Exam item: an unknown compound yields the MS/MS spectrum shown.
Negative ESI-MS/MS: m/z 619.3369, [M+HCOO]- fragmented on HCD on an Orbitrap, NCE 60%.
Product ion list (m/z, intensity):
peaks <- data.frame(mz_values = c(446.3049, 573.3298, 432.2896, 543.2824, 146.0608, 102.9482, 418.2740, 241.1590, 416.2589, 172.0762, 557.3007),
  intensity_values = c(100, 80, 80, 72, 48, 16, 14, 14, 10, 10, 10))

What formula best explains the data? C33H45F3N2O3. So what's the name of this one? CDDO-dhTFEA. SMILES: CC1(C)CCC2(C(=O)NCC(F)(F)F)CCC3(C)C(C(=O)CC4C5(C)C=C(C#N)C(=O)C(C)(C)C5CCC43C)C2C1.
